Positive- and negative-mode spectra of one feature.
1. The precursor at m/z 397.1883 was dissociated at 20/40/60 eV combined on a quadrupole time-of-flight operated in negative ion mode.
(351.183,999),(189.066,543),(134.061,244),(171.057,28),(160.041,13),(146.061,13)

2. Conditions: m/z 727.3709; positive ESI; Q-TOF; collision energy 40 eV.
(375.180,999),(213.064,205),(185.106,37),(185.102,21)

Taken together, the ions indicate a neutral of 352.1901 from 397.1883 as [M+HCOO]-, 352.1908 from 727.3709 as [2M+Na]+.
1. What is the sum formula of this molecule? C20H24N4O2
2. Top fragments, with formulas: from the [2M+Na]+ precursor, 375.180 C20H24N4NaO2+, 213.064 C10H10N2NaO2+, 185.106 C12H13N2+
3. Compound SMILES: Cc1cccc(C2CCCN2C(=O)NCCc2cccc(C(N)=O)c2)n1
